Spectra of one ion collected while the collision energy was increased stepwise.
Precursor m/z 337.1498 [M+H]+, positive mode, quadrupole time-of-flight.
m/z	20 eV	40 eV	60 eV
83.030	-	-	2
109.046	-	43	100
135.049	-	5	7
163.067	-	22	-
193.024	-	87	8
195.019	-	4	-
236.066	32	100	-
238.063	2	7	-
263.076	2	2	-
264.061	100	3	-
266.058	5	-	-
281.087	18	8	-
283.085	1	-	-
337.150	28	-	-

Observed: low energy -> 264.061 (C12H11FN3OS+) base peak; high energy -> 109.046 (C7H6F+) base peak.
Question: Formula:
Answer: C16H21FN4OS
Question: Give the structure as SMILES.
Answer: CN(CC(=O)NC(C)(C)C)c1nnc(Cc2ccccc2F)s1
Question: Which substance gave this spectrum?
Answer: N-tert-butyl-2-({5-[(2-fluorophenyl)methyl]-1,3,4-thiadiazol-2-yl}(methyl)amino)acetamide
